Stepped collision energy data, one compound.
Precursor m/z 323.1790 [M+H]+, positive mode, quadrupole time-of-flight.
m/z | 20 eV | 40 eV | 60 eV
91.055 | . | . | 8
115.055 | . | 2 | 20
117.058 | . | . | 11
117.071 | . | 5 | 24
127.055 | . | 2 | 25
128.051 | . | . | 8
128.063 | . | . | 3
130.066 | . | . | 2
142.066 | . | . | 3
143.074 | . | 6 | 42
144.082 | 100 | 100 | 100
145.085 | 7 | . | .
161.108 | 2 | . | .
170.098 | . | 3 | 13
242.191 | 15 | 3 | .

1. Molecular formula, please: C17H26N2O2S
2. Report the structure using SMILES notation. CCCC(CCC)S(=O)(=O)NCCc1c[nH]c2ccccc12
3. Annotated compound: N-[2-(1H-indol-3-yl)ethyl]heptane-4-sulfonamide
